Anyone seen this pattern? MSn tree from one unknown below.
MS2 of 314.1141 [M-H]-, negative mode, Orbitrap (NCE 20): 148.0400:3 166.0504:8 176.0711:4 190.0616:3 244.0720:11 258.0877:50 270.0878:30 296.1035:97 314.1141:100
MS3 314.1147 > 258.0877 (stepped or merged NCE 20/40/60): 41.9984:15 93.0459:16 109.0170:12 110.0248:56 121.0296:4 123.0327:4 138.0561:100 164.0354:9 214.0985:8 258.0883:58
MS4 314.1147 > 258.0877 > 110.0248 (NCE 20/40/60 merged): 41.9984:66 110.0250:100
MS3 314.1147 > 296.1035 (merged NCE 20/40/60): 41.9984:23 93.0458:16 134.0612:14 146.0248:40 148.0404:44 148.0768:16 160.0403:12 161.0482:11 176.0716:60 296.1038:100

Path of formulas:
C16H16N3O4- -(C3H4O)-> C13H12N3O3- -(C8H8N2O)-> C5H4NO2-
C16H16N3O4- -(H2O)-> C16H14N3O3-
Identify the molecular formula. C16H17N3O4. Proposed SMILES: CC(C(=O)Nc1ccncc1)N1C(=O)C2C3CCC(O3)C2C1=O.
